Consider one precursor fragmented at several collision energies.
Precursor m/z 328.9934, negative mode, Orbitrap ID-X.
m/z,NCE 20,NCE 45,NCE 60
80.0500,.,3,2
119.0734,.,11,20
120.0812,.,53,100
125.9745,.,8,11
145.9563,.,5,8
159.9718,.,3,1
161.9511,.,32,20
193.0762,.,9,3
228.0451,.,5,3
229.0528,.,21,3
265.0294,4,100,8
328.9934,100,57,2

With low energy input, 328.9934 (C13H11Cl2N2O2S-) is the prominent product ion; with high energy input, 120.0812 (C8H10N-) is.
By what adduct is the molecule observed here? [M-H]-
Elemental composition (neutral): C13H12Cl2N2O2S
Identity: 5,6-dichloro-N-(3,5-dimethylphenyl)-3-pyridinesulfonamide
Structure, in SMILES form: Cc1cc(C)cc(NS(=O)(=O)c2cnc(Cl)c(Cl)c2)c1
